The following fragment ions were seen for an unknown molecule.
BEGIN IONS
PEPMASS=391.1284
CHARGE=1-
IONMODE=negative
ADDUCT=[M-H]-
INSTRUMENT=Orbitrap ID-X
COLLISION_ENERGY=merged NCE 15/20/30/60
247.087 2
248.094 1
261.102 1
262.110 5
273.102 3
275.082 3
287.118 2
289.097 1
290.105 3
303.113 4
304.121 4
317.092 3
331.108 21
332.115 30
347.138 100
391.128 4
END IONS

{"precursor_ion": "C22H19N2O5-", "fragments": "347.138 C21H19N2O3-, 332.115 C20H16N2O3-, 331.108 C20H15N2O3-", "formula": "C22H20N2O5", "rdbe": "14", "smiles": "CCc1c2c(nc3ccc(O)cc13)-c1cc3c(c(=O)n1C2)COC(=O)C3(O)CC", "name": "7-Ethyl-10-hydroxycamptothecin"}
